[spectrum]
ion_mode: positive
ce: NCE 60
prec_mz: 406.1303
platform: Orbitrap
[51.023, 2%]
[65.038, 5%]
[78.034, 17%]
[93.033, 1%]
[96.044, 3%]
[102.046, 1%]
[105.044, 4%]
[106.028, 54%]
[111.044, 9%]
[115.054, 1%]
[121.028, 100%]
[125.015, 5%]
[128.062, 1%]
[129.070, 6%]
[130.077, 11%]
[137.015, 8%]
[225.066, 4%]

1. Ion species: [M+H]+
2. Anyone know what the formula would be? C23H20ClN3O2
3. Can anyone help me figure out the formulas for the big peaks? 225.066 C13H9N2O2+, 137.015 C8H6Cl+, 130.077 C10H10+, 129.070 C10H9+, 125.015 C7H6Cl+, 106.028 C6H4NO+, 105.044 C6H5N2+, 78.034 C5H4N+
4. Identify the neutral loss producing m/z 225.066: C10H12ClN
5. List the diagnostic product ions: 125.015 = chlorobenzyl
6. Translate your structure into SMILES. c1cc(C2(CNC(=O)c3ccc(NC(=O)c4ccncc4)cc3)CC2)ccc1Cl
